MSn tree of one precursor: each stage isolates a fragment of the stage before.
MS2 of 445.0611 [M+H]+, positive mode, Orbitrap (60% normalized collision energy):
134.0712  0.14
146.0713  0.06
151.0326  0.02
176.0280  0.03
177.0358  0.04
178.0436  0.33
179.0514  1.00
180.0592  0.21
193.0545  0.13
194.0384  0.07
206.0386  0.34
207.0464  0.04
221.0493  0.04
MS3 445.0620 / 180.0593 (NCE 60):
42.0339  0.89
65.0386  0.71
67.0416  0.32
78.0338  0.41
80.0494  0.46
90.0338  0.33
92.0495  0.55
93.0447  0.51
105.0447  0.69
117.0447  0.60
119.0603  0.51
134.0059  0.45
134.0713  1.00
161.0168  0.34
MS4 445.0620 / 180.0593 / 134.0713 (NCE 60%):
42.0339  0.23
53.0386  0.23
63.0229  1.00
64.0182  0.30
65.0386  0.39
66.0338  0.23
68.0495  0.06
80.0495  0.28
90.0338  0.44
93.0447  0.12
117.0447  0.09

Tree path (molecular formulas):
C17H16F3N4O3S2+, minus C9H6F3NO3S gives C8H10N3S+, minus CH2S gives C7H8N3+
1. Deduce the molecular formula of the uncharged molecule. C17H15F3N4O3S2
2. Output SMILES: Cc1nnc2sc(C(=O)NCc3ccc(S(=O)(=O)C(F)(F)F)cc3)c(N)c2c1C
